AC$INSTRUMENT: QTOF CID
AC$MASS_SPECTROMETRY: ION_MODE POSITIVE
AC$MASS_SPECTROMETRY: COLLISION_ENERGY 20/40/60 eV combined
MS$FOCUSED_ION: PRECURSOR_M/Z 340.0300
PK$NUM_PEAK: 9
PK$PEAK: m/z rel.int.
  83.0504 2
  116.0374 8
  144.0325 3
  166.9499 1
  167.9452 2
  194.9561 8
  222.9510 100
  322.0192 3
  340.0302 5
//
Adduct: [M+H]+
Formula: C13H14BrN3O3
Groups: amide; alcohol; pyridine; pyrazole; aryl bromide
Smiles: O=C(NC1CCOCC1O)c1cnn2cccc(Br)c12
Name: rac-4-bromo-N-[(3R,4S)-3-hydroxyoxan-4-yl]pyrazolo[1,5-a]pyridine-3-carboxamide
